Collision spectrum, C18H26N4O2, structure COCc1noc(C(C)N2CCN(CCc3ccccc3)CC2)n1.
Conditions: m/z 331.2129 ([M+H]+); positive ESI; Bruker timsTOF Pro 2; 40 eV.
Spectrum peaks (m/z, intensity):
(84.0815,79%) C5H10N+
(97.0764,17%) C5H9N2+
(105.0704,80%) C8H9+
(111.0922,11%) C6H11N2+
(112.1000,23%) C6H12N2+
(160.1125,91%) C11H14N+
(188.1310,9%) C12H16N2+
(217.1705,100%) C14H21N2+
CCS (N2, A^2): 177.7
